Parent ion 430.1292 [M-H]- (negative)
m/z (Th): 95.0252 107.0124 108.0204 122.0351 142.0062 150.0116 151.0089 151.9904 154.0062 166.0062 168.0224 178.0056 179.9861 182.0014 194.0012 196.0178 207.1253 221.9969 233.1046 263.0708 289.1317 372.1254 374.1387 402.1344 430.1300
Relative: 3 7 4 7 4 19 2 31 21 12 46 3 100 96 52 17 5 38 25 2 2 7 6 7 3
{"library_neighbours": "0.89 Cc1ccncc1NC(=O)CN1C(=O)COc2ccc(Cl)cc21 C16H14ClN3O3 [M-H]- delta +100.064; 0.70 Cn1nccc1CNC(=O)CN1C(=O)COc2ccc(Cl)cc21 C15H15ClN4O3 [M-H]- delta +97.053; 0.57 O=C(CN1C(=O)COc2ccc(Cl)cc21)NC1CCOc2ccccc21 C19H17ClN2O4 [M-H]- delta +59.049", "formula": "C20H22ClN5O4", "precursor_ion": "C20H21ClN5O4-", "fragments": "221.9969 C10H5ClNO3-, 194.0012 C9H5ClNO2-, 182.0014 C8H5ClNO2-, 179.9861 C8H3ClNO2-, 168.0224 C8H7ClNO-", "groups": "amide; lactam; benzene ring; pyrazole; aryl chloride", "smiles": "O=C(CN1C(=O)COc2ccc(Cl)cc21)Nc1cnn(CC(=O)NC2CCCC2)c1", "name": "2-{4-[2-(6-chloro-3-oxo-3,4-dihydro-2H-1,4-benzoxazin-4-yl)acetamido]-1H-pyrazol-1-yl}-N-cyclopentylacetamide", "instrument": "Bruker timsTOF Pro 2", "collision_energy": "40 eV", "ccs": "198.5"}
